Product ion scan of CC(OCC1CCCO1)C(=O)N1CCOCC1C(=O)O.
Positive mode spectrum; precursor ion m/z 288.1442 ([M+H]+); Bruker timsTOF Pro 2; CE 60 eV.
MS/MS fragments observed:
158.0814:3 112.0761:17 86.0610:100 85.0656:26 84.0824:2 84.0454:5 68.0505:2 67.0554:21 65.0398:4
